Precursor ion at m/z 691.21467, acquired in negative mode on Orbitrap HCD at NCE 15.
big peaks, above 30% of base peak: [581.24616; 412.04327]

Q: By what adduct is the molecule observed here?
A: [M+HCOO]-
Q: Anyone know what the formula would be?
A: C30H39ClN6O4S2
Q: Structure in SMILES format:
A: S(=O)(=O)(c1ccc(S(=O)(=O)N(Cc2ccnc(NC)n2)C2CCC(N)CC2)cc1)N(Cc1ccc(Cl)cc1)C1CCCC1
Q: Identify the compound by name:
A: Deltasonamide 2
